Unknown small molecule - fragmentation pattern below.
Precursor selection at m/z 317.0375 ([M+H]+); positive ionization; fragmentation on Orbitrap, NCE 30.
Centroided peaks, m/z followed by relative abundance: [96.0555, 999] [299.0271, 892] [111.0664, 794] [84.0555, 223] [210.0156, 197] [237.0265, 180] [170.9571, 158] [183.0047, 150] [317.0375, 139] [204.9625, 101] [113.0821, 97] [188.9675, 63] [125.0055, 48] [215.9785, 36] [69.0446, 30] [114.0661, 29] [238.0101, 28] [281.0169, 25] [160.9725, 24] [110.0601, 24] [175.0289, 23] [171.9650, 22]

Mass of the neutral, [M+H]+ basis: 317.0375 - 1.0073 = 316.0302 Da
The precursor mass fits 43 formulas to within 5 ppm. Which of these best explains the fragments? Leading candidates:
C8H12ClF2N4O3P -0.4 ppm, 90%
C10H12N4O4S2 +0.7 ppm, 100%
C9H10FN6O2PS -1.7 ppm, 99%
C10H10ClFN6OS -2.3 ppm, 92%
Coverage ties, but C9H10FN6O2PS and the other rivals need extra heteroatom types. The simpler C10H12N4O4S2 is right (+0.7 ppm; RDBE 7).
Fragment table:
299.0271 C10H11N4O3S2+, loss of water (H2O)
237.0265 C9H9N4S2+, loss of CH4O4
111.0664 C4H7N4+, loss of C6H6O4S2
96.0555 C4H6N3+, loss of C6H7NO4S2
84.0555 C3H6N3+, loss of C7H7NO4S2
Fragment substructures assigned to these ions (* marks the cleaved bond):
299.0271 *C(=O)c1scc(C)c1S(=O)(=O)NCc1nncn1C
111.0664 *NCc1nncn1C
96.0555 *Cc1nncn1C
84.0555 *c1nncn1C
Final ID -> s1cc(C)c(S(=O)(=O)NCc2nncn2C)c1C(=O)O | C10H12N4O4S2
